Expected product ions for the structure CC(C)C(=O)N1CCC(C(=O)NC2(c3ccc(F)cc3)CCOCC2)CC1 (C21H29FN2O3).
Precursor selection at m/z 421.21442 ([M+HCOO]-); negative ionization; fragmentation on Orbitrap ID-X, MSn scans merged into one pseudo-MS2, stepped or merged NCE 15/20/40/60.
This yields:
{41.99836, 33} "CNO-",{44.99771, 40},{68.05053, 2} "C4H6N-",{86.06106, 100} "C4H8NO-",{95.03031, 6} "C6H4F-",{110.06122, 6} "C6H8NO-",{154.12369, 39} "C9H16NO-",{180.10299, 2} "C10H14NO2-",{197.12949, 3} "C10H17N2O2-",{220.07796, 6} "C12H11FNO2-",{249.16079, 5} "C14H21N2O2-",{288.14040, 38} "C17H19FNO2-",{305.16688, 4} "C17H22FN2O2-",{375.20905, 81} "C21H28FN2O3-",{421.21683, 3}
